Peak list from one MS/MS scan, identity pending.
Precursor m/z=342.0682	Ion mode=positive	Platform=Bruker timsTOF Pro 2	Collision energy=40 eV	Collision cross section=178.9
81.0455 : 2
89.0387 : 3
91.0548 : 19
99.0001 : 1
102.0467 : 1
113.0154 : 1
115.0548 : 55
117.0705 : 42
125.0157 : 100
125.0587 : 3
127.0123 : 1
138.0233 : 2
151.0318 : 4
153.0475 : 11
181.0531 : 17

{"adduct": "[M+H]+", "neutral_mass": "341.0601", "fragments": "125.0157 C7H6Cl+, 117.0705 C9H9+, 115.0548 C9H7+", "diagnostic_ions": "125.0157 = chlorobenzyl; 91.0548 = benzyl/tropylium", "formula": "C14H16ClN3O3S", "rdbe": "8", "smiles": "CCCc1ccc(Cl)c(S(=O)(=O)Nc2nnc(C3CC3)o2)c1"}
